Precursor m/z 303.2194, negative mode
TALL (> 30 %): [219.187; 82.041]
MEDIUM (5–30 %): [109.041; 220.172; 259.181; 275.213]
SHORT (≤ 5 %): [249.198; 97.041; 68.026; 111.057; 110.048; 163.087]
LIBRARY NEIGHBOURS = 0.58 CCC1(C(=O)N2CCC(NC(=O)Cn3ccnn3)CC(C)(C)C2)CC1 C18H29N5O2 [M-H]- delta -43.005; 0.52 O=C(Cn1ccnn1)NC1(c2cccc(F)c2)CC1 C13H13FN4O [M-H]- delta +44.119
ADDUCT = [M-H]-
NEUTRAL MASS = 304.2263
FORMULA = C17H28N4O
FRAGMENTS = 220.172 C14H22NO-; 82.041 C3H4N3-; 68.026 C2H2N3-
SMILES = O=C(Cn1ccnn1)NCC1(C2CCCCC2)CCCCC1
NAME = N-({[1,1'-bi(cyclohexane)]-1-yl}methyl)-2-(1H-1,2,3-triazol-1-yl)acetamide
INSTRUMENT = Bruker timsTOF Pro 2
COLLISION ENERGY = 40 eV
CCS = 179.3
